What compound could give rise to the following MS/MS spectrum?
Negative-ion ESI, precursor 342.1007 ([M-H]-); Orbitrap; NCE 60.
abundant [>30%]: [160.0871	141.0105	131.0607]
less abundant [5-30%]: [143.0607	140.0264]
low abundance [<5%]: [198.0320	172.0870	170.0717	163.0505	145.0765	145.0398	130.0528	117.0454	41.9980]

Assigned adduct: [M-H]-. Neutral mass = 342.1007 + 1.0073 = 343.1080 Da.
There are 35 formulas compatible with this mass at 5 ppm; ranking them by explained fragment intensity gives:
C17H18N3O3P -1.8 ppm, 100%
C11H15ClFN9O +2.2 ppm, 100%
C18H18ClN3O2 -2.3 ppm, 100%
Both C18H18ClN3O2 and C17H18N3O3P account for the product ions equally. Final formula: C18H18ClN3O2 (-2.3 ppm, RDBE 11).
Identify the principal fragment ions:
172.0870 C10H10N3-, loss of C8H7ClO2
160.0871 C9H10N3-, loss of C9H7ClO2
143.0607 C9H7N2-, loss of C9H10ClNO2
141.0105 C7H6ClO-, loss of C11H11N3O
140.0264 C7H7ClN-, loss of C11H10N2O2
131.0607 C8H7N2-, loss of C10H10ClNO2
130.0528 C8H6N2-, loss of C10H11ClNO2
Cleaved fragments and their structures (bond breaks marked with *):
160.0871 *NCCc1nc2ccccc2[nH]1
143.0607 *CCc1nc2ccccc2[nH]1
141.0105 *Oc1ccc(Cl)cc1C
131.0607 *Cc1nc2ccccc2[nH]1
With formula C18H18ClN3O2, the structure that explains the spectrum is Cc1cc(Cl)ccc1OCC(=O)NCCc1nc2ccccc2[nH]1.
Heads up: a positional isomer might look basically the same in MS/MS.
